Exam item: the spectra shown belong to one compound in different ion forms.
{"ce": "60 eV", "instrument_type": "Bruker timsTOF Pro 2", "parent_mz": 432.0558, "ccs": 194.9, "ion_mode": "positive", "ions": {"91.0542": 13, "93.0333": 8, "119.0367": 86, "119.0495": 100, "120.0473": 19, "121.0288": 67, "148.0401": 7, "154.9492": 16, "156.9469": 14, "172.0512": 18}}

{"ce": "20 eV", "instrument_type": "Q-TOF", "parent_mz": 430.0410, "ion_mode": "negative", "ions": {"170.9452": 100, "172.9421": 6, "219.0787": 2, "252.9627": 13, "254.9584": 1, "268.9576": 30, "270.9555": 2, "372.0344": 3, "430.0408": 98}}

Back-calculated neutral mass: 431.0485 from 432.0558 as [M+H]+, 431.0483 from 430.0410 as [M-H]-.
Question: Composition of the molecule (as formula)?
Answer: C19H18BrN3O4
Question: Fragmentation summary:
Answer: from the [M-H]- precursor, 372.0344 C17H15BrN3O2-, 170.9452 C6H4BrO-
Question: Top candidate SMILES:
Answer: CC(C)Oc1ccc(-c2nonc2NC(=O)COc2ccc(Br)cc2)cc1
